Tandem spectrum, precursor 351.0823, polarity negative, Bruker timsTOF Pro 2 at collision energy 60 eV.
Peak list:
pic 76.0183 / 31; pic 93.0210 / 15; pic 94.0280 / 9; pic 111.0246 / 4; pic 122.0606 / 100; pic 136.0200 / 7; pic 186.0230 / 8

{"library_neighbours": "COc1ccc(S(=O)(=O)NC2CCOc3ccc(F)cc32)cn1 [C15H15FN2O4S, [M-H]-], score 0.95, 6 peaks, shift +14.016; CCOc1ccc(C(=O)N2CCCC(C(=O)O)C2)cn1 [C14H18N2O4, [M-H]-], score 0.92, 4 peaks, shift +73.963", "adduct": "[M-H]-", "formula": "C16H17FN2O4S", "precursor_ion": "C16H16FN2O4S-", "fragments": "122.0606 C7H8NO-, 94.0280 C5H4NO-, 76.0183 C5H2N-", "smiles": "CCOc1ccc(S(=O)(=O)NC2CCOc3ccc(F)cc32)cn1"}
